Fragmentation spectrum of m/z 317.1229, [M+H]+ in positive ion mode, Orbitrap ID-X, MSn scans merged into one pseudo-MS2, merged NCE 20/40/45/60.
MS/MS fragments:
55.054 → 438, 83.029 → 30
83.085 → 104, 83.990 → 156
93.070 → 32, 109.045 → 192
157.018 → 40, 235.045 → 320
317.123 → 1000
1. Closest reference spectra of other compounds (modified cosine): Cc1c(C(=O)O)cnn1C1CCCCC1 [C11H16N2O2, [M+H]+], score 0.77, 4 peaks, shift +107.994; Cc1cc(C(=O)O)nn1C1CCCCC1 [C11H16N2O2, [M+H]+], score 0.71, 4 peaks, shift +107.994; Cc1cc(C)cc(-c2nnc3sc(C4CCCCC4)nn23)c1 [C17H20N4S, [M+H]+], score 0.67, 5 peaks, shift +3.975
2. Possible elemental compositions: C12H22F2O5S (+0.1 ppm), C16H17FN4S (-0.5 ppm), C10H16F4N4O3 (-0.7 ppm), C15H21FO4S (+3.7 ppm); 27 CHNOPSFCl formulas within 5 ppm
3. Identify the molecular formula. C16H17FN4S
4. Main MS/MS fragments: 235.045 C10H8FN4S+; 109.045 C7H6F+; 55.054 C4H7+
5. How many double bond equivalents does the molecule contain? 10
6. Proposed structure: Fc1ccc(Cc2nnc3sc(C4CCCCC4)nn23)cc1
